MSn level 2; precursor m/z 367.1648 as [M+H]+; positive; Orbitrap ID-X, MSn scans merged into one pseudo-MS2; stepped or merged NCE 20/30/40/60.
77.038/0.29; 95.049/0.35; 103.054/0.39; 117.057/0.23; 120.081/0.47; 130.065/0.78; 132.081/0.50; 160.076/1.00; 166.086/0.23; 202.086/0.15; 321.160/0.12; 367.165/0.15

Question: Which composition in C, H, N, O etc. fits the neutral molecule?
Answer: C21H22N2O4
Question: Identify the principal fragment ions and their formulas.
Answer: 166.086 C9H12NO2+, 160.076 C10H10NO+, 132.081 C9H10N+, 130.065 C9H8N+, 120.081 C8H10N+, 117.057 C8H7N+, 103.054 C8H7+, 77.038 C6H5+
Question: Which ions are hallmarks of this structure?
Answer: 120.081 = phenylalanine immonium; 77.038 = phenyl
Question: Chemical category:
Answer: Carboxylic acids and derivatives / Amino acids, peptides, and analogues
Question: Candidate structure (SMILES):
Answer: COc1cccc2ccn(CCC(=O)NC(Cc3ccccc3)C(=O)O)c12
Question: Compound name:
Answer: EiM08-13459
